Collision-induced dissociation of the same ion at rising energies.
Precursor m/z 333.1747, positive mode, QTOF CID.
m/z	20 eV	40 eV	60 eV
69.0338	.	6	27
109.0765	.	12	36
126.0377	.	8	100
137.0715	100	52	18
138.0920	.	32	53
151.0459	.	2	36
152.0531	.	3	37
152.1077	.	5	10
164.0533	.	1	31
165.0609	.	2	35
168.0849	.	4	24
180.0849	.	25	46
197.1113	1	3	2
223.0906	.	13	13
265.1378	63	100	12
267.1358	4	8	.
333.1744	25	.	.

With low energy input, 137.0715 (C7H9N2O+) is the prominent product ion; with high energy input, 126.0377 (C6H8NS+) is.
adduct: [M+H]+
fragments: 265.1378 C14H21N2OS+, 223.0906 C11H15N2OS+, 180.0849 C10H14NS+, 168.0849 C9H14NS+, 165.0609 C9H11NS+, 164.0533 C9H10NS+, 152.1077 C9H14NO+, 152.0531 C8H10NS+
formula: C17H24N4OS
smiles: Cc1nc(C2CCCN(C(=O)CCCn3cccn3)C2)sc1C
name: 1-[3-(4,5-dimethyl-1,3-thiazol-2-yl)piperidin-1-yl]-4-(1H-pyrazol-1-yl)butan-1-one
